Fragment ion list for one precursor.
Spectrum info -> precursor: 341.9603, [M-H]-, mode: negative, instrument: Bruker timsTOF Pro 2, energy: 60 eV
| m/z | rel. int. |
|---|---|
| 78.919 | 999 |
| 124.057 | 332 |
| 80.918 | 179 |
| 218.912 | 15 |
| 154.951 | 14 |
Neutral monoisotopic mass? 342.9678
Fingerprint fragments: 78.919 = bromide
Determine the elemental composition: C13H11BrFNO2S
Structure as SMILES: Cc1ccc(F)cc1NS(=O)(=O)c1cccc(Br)c1
Identity: 3-bromo-N-(5-fluoro-2-methylphenyl)benzene-1-sulfonamide
